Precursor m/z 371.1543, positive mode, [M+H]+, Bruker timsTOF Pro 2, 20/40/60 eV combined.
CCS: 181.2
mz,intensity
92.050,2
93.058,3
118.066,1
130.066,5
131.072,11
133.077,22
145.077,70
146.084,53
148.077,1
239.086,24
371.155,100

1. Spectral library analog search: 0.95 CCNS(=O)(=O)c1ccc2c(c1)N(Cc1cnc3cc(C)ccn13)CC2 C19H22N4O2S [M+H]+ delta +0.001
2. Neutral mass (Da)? 370.1463
3. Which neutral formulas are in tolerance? C19H19F5N2 (+0.5 ppm), C19H22N4O2S (+1.8 ppm), C15H30O6S2 (-3.7 ppm); 92 CHNOPSFCl formulas within 10 ppm
4. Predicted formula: C19H22N4O2S
5. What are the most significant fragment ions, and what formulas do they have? 146.084 C9H10N2+, 145.077 C9H9N2+, 133.077 C8H9N2+
6. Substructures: aniline nitrogen; sulfonamide; benzene ring; pyridine; imidazole
7. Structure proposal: CCNS(=O)(=O)c1ccc2c(c1)N(Cc1cnc3c(C)cccn13)CC2
8. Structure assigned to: N-ethyl-1-({8-methylimidazo[1,2-a]pyridin-3-yl}methyl)-2,3-dihydro-1H-indole-6-sulfonamide
